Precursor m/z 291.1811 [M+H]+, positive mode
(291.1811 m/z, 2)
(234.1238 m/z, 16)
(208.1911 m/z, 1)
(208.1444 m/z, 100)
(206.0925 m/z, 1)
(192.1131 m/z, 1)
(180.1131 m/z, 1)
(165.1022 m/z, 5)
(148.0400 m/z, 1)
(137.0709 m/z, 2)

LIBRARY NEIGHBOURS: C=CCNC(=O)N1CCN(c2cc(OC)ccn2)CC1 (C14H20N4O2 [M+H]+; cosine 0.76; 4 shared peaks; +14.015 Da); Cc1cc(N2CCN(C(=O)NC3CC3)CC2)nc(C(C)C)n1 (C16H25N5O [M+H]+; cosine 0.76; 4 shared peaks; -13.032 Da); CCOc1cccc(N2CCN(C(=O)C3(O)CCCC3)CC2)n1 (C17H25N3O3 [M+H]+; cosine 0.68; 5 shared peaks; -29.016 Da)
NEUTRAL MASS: 290.1743
FORMULA: C15H22N4O2
FRAGMENTS: 234.1238 C12H16N3O2+, 208.1444 C11H18N3O+, 165.1022 C9H13N2O+
GROUPS: urea, pyridine, piperazine
SMILES: c1ccc(N2CCN(C(=O)NC3CC3)CC2)nc1OCC
INSTRUMENT: Orbitrap ID-X
COLLISION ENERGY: NCE 20
